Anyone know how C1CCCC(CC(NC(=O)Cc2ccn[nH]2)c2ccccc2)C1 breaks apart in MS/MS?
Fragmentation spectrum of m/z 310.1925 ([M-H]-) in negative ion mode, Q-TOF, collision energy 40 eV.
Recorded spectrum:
| mass | rel. int. |
| --- | --- |
| 81.046 | 999 |
| 107.025 | 101 |
| 122.097 | 46 |
| 79.030 | 20 |
Ion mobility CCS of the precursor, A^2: 182.7
